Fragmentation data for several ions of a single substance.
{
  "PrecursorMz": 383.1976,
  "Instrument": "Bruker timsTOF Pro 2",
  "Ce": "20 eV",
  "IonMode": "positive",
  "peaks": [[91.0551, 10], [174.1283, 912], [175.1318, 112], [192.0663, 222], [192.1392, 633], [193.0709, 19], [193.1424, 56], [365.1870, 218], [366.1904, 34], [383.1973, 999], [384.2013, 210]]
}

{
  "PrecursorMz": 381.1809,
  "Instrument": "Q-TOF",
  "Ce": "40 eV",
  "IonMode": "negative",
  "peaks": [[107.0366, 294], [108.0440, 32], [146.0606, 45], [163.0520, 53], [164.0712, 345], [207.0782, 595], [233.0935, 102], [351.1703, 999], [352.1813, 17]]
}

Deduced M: 382.1903 from 383.1976 as [M+H]+; 382.1882 from 381.1809 as [M-H]-.
Formula: C22H26N2O4
Fragments: from the [M-H]- precursor, 351.1703 C21H23N2O3-, 233.0935 C12H13N2O3-, 207.0782 C10H11N2O3-, 164.0712 C9H10NO2-, 163.0520 C8H7N2O2-
Smiles: CCC(=O)Nc1ccc(O)c(C(=O)N2CCCC(CO)(c3ccccc3)C2)c1
